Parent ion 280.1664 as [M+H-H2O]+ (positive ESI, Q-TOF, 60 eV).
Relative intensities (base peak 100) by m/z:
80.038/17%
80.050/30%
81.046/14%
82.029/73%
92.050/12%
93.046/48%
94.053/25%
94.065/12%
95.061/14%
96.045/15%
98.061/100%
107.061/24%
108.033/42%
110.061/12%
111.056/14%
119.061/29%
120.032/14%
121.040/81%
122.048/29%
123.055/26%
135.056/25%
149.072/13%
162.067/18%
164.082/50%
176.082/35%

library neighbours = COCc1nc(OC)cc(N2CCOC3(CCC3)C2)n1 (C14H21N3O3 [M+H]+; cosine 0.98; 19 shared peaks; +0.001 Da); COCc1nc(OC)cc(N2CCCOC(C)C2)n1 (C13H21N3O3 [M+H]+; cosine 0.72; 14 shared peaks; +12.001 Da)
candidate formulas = C15H19N7 (-1.7 ppm), C12H28NO5P (-2.8 ppm), C14H23N3O4 (+2.8 ppm); 19 CHNOPSFCl formulas within 10 ppm
formula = C14H23N3O4
smiles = COC1COCC1NC(=O)NCC1CC(=O)N(C2CC2)C1
name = rac-1-[(1-cyclopropyl-5-oxopyrrolidin-3-yl)methyl]-3-[(3R,4R)-4-methoxyoxolan-3-yl]urea
